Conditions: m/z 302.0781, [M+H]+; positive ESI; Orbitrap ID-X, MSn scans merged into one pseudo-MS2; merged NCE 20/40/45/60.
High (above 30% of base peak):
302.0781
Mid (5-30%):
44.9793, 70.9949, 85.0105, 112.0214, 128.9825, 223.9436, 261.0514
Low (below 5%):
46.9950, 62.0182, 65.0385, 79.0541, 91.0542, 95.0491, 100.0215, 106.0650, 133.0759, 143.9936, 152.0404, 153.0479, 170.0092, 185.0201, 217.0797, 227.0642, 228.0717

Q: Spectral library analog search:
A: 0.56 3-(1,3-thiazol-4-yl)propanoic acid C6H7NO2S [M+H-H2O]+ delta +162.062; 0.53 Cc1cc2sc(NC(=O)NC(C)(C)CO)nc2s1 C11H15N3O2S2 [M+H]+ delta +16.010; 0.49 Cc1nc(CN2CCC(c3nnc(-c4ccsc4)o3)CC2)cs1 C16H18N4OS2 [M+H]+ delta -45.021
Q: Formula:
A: C15H15N3S2
Q: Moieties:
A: aniline nitrogen, benzene ring, thiazole
Q: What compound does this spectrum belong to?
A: (2',4'-Dimethyl-[4,5']bithiazolyl-2-yl)-p-tolyl-amine
Q: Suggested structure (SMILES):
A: Cc1ccc(Nc2nc(-c3sc(C)nc3C)cs2)cc1
